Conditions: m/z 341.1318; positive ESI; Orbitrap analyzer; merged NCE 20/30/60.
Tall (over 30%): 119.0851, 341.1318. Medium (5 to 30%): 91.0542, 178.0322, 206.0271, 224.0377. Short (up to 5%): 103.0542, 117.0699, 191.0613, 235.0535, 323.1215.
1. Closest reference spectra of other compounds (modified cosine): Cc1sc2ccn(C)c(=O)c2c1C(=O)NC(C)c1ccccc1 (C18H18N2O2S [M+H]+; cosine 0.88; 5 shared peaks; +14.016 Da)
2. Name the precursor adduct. [M+H]+
3. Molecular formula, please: C19H20N2O2S
4. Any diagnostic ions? 91.0542 = benzyl/tropylium
5. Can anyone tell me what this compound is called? N-[(2,5-DIMETHYLPHENYL)METHYL]-2,5-DIMETHYL-4-OXO-4H,5H-THIENO[3,2-C]PYRIDINE-3-CARBOXAMIDE
6. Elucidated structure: Cc1ccc(C)c(CNC(=O)c2c(C)sc3ccn(C)c(=O)c23)c1
